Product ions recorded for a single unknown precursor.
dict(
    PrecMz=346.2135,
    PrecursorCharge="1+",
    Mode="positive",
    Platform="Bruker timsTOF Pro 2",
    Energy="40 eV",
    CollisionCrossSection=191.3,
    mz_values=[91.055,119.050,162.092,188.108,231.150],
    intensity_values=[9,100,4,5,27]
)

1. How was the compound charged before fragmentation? [M+H]+
2. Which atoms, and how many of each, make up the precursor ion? C19H28N3O3+
3. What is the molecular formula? C19H27N3O3
4. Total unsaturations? 8
5. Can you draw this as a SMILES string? N1(C(C)C(=O)N2CCOCC2)CCN(C(=O)c2ccc(C)cc2)CC1
